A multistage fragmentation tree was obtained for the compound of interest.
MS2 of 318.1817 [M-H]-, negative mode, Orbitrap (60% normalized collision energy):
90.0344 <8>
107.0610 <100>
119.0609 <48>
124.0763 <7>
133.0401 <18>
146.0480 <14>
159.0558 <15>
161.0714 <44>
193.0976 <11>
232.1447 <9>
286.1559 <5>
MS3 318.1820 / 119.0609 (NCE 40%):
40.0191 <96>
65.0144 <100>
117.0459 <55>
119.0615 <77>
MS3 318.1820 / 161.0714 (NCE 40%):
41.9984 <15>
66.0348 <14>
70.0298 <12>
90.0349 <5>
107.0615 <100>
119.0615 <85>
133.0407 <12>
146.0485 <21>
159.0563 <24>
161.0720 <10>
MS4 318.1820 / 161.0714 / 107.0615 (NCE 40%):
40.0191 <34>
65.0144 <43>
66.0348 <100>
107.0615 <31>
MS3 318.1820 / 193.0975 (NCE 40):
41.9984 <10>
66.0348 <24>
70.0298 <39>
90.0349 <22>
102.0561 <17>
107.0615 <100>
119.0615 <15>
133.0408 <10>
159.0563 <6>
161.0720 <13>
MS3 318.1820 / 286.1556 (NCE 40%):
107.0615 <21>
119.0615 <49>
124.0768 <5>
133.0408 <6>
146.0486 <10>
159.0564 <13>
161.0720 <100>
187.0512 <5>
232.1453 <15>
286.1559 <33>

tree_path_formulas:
C17H24N3O3-, minus C10H17NO3 gives C7H7N2-
C17H24N3O3-, minus C8H15NO2 gives C9H9N2O-, minus C3H2O gives C6H7N2-
C17H24N3O3-, minus C7H11NO gives C10H13N2O2-
C17H24N3O3-, minus CH4O gives C16H20N3O2-
Formula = C17H25N3O3
Smiles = COC(C)C(=O)Nc1cccc(NC(=O)CCC2CCNC2)c1
